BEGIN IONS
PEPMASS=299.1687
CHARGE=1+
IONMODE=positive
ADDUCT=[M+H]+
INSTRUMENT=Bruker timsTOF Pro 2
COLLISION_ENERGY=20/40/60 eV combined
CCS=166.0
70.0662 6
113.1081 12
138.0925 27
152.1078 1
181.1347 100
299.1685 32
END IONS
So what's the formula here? C14H20F2N4O. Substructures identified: amide; tertiary amine; piperidine; imidazole. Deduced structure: C(=O)(NC1CCN(Cc2nccn2C(F)F)CC1)C1CC1.
